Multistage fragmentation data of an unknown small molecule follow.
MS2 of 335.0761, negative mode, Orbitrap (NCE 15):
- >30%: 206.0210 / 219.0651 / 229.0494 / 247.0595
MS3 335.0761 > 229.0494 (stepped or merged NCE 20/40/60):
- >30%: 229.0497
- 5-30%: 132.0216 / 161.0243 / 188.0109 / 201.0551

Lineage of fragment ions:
C16H15O8- -(C3H6O4)-> C13H9O4-
{"adduct": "[M-H]-", "formula": "C16H16O8", "name": "Nanaomycin F", "smiles": "CC1OC(CC(=O)O)CC2(O)C(=O)c3cccc(O)c3C(=O)C12O"}
